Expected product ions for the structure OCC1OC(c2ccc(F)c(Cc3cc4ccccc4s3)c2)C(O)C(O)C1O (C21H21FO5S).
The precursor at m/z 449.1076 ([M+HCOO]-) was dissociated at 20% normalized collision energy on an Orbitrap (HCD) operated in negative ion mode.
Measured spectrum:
strong (>30%): 44.9979
medium (5-30%): 325.0690 403.1004 [C21H20FO5S-]
weak (<5%): 313.0692 349.0691 [C21H14FO2S-] 385.0899 [C21H18FO4S-] 449.1064
